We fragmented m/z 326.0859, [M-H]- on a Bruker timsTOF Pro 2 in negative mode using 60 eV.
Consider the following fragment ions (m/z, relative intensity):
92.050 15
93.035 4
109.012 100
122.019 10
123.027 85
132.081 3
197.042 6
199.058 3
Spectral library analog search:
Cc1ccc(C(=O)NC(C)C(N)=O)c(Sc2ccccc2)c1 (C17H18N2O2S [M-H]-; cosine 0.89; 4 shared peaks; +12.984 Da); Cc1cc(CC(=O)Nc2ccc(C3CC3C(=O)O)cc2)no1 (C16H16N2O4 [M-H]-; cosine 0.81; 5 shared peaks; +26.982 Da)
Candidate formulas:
C16H11F2N5O (0.0 ppm), C18H17NO3S (+0.8 ppm), C18H15ClFN3 (-2.1 ppm), C15H19Cl2N3O (+8.1 ppm); 61 CHNOPSFCl formulas within 10 ppm
Candidate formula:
C18H17NO3S
Output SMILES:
Cc1ccc(C(=O)N2CC(C(=O)O)C2)c(Sc2ccccc2)c1
